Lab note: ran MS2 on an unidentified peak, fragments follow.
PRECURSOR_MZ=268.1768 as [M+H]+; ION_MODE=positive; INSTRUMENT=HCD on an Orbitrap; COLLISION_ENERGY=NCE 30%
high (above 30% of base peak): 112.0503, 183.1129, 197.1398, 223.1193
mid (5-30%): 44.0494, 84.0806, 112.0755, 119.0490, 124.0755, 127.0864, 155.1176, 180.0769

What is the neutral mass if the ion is [M+H]+? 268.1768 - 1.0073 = 267.1695 Da.
There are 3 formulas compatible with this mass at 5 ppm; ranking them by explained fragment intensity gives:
C12H21N5O2 0.0 ppm, 100%
C7H22ClN9 +3.2 ppm, 29%
C9H22FN5O3 -4.3 ppm, 9%
Peak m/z 112.0503 is consistent with C4H6N3O+, a subformula of C12H21N5O2 but not of C7H22ClN9.
Note: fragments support C12H21N5O2 best. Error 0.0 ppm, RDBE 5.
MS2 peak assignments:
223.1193 C10H15N4O2+, loss of dimethylamine or ethylamine (C2H7N)
197.1398 C9H17N4O+, loss of C3H5NO
180.0769 C8H10N3O2+, loss of C4H12N2
127.0864 C6H11N2O+, loss of C6H11N3O
112.0755 C6H10NO+, loss of C6H12N4O
112.0503 C4H6N3O+, loss of C8H16N2O
84.0806 C5H10N+, loss of C7H12N4O2; tetrahydropyridinium (piperidine type)
Fragment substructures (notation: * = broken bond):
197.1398 *N1CCCC(c2nc(N(C)C)no2)C1
180.0769 *C(=O)N1CCCC(c2nc(*)no2)C1
112.0755 *C(=O)N1CCCC(*)C1
112.0503 *c1nc(N(C)C)no1
Final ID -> CCNC(=O)N1CCCC(c2nc(N(C)C)no2)C1 | C12H21N5O2
